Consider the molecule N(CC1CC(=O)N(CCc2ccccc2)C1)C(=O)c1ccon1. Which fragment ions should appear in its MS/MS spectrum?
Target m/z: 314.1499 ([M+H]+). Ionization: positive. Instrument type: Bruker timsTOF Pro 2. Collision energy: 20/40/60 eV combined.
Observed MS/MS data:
M/Z       I (%)
-------------------
77.039    22
79.054    19
80.050    3
96.008    7
103.054   18
105.070   100
192.077   4
202.123   2
210.087   3
222.088   2
296.140   10
314.151   88
Ion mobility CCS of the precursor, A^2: 170.0
